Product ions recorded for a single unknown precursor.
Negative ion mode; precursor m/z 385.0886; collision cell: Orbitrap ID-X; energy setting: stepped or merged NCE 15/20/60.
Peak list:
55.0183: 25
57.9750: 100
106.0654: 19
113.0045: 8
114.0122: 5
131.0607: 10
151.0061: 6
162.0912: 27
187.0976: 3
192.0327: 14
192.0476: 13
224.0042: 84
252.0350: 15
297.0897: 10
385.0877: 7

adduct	[M-H]-
formula	C19H19ClN4OS
smiles	Cc1ccc(NC(=O)C(C)Sc2nnc(C)n2-c2cccc(Cl)c2)cc1
